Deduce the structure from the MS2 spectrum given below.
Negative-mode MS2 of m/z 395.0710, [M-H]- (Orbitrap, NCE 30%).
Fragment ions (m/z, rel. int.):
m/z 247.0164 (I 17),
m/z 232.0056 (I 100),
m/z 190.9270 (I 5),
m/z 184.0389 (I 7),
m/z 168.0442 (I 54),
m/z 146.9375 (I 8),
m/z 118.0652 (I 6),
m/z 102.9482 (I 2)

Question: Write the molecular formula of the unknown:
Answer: C20H16N2O5S
Question: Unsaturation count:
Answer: 14
Question: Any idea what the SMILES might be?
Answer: O=C1Nc2ccc(S(=O)(=O)NC(Cc3ccccc3)C(=O)O)c3cccc1c23
